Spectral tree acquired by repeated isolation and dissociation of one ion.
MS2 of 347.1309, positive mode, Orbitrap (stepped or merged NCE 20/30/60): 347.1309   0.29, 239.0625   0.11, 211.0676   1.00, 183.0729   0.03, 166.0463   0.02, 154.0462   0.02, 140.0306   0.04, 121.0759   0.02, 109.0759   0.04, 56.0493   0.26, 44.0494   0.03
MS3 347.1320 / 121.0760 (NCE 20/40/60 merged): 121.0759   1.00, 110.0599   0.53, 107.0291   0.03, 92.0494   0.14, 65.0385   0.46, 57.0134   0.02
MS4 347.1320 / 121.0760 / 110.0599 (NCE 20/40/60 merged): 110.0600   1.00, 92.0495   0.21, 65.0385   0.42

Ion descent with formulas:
C17H17F2N4O2+, minus C10H8F2N2O2 gives C7H9N2+
1. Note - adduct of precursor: [M+H]+
2. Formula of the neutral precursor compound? C17H16F2N4O2
3. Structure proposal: Cc1ccnc(NC(=O)CN2CCN(c3ccc(F)c(F)c3)C2=O)c1
